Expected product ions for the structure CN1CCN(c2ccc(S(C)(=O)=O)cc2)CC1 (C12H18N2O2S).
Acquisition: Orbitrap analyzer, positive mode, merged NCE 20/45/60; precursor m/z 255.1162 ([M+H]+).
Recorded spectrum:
- MINOR (below 5%): 210.0587 [C10H12NO2S+], 42.0338 [C2H4N+], 151.0627, 176.1310 [C11H16N2+], 132.0807 [C9H10N+], 182.0272 [C8H8NO2S+]
- INTERMEDIATE (5-30%): 118.0650 [C8H8N+], 198.0586 [C9H12NO2S+], 70.0650 [C4H8N+]
- DOMINANT (above 30% of base peak): 255.1160 [C12H19N2O2S+], 58.0651 [C3H8N+], 119.0729 [C8H9N+]
